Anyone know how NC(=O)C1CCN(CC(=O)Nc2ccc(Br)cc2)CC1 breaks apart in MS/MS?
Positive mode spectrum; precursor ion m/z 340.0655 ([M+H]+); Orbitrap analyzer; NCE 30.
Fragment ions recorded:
m/z = 93.057 height = 0.020 ann = C6H7N+
m/z = 96.081 height = 0.115 ann = C6H10N+
m/z = 106.065 height = 0.043 ann = C7H8N+
m/z = 124.076 height = 0.442 ann = C7H10NO+
m/z = 141.102 height = 1.000 ann = C7H13N2O+
m/z = 295.045 height = 0.080 ann = C13H16BrN2O+
m/z = 323.040 height = 0.752 ann = C14H16BrN2O2+
m/z = 340.066 height = 0.062 ann = C14H19BrN3O2+
